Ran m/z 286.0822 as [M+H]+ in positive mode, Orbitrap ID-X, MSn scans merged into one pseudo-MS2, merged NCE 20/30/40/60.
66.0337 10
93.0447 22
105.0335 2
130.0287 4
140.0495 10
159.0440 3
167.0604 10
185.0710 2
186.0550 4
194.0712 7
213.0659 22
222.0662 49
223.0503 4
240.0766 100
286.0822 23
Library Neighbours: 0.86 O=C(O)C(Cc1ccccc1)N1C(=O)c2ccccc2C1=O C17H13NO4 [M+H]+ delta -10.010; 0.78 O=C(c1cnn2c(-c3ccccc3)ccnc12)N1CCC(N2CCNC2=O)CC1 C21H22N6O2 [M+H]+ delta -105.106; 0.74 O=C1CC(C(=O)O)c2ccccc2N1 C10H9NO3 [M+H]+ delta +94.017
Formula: C14H11N3O4
Fragments: 240.0766 C13H10N3O2+; 222.0662 C13H8N3O+; 194.0712 C12H8N3+; 93.0447 C5H5N2+; 66.0337 C4H4N+
Diagnostic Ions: 105.0335 = benzoyl
Groups: carboxylic acid; imide; benzene ring; imidazole
Smiles: O=C(O)C(Cc1cnc[nH]1)N1C(=O)c2ccccc2C1=O
Name: phathalic-anhydride L-histidine
